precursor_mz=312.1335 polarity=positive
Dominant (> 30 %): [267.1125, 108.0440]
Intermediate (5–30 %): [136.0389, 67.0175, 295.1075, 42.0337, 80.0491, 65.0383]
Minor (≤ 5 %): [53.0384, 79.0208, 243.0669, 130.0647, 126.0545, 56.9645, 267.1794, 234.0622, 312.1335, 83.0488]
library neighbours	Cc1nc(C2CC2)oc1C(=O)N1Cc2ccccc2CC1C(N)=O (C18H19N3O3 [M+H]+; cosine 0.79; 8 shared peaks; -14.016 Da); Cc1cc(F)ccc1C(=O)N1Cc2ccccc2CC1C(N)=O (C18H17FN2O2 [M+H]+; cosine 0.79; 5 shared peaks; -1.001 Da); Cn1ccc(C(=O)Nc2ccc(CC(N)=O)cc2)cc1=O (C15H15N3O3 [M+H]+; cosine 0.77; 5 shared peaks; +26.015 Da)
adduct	[M+H]+
formula	C17H17N3O3
fragments	295.1075 C17H15N2O3+; 267.1125 C16H15N2O2+; 136.0389 C7H6NO2+; 108.0440 C6H6NO+; 80.0491 C5H6N+; 42.0337 C2H4N+
smiles	Cc1cc(C(=O)N2Cc3ccccc3CC2C(N)=O)cc(=O)[nH]1
instrument	Orbitrap ID-X
collision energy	merged NCE 15/20/60
